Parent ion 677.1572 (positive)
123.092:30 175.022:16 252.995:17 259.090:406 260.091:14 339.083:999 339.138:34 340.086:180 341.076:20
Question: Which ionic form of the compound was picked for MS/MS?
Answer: [2M+H]+
Question: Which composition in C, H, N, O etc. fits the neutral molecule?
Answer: C15H18N2O3S2
Question: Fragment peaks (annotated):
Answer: 339.083 C15H19N2O3S2+; 259.090 C14H15N2OS+
Question: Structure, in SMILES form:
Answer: CS(=O)(=O)Cc1c(C(=O)N2CCC(N)C2)sc2ccccc12
Question: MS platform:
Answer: Bruker timsTOF Pro 2
Question: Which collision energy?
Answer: 40 eV
Question: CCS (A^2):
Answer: 247.6
